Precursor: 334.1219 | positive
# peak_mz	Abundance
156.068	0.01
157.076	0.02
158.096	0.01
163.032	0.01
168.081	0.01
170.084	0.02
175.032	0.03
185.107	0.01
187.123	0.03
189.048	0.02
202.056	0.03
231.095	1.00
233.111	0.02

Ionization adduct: [M+H]+
Molecular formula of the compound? C16H19N3O3S
Proposed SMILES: CCC1CCc2nc(SCC(=O)NCC(=O)O)c(C#N)cc2C1
Can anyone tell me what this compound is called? ({[(3-cyano-6-ethyl-5,6,7,8-tetrahydro-2-quinolinyl)sulfanyl]acetyl}amino)acetic acid
MS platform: Orbitrap ID-X
CE: NCE 60
